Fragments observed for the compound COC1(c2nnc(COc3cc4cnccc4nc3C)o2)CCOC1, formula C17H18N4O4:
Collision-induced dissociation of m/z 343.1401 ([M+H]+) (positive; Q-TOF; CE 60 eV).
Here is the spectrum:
#1 79.042;2
#2 91.042;41
#3 104.050;3
#4 119.037;31
#5 131.061;95 <C8H7N2+>
#6 132.068;100 <C8H8N2+>
#7 143.061;2 <C9H7N2+>
#8 144.069;3 <C9H8N2+>
#9 145.040;11 <C8H5N2O+>
#10 145.076;9 <C9H9N2+>
#11 160.063;9 <C9H8N2O+>
#12 161.071;32 <C9H9N2O+>
#13 171.056;2 <C10H7N2O+>
#14 173.072;4 <C10H9N2O+>
CCS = 183.4
